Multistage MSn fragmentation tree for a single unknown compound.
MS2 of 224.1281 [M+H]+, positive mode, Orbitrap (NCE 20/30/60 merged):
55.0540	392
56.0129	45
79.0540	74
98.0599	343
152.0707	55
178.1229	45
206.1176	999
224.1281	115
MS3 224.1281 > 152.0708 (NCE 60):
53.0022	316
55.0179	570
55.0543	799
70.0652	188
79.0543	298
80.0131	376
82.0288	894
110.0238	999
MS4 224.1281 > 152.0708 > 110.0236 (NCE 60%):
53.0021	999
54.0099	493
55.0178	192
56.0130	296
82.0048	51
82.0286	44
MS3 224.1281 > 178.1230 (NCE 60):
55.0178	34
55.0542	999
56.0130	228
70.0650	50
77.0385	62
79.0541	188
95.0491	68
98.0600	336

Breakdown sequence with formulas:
C12H18NO3+ -(C4H8O)-> C8H10NO2+ -(C3H6)-> C5H4NO2+
C12H18NO3+ -(CH2O2)-> C11H16NO+
Which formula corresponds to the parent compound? C12H17NO3. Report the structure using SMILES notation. O=C(O)C1CC=CCC1C(=O)N1CCCC1.
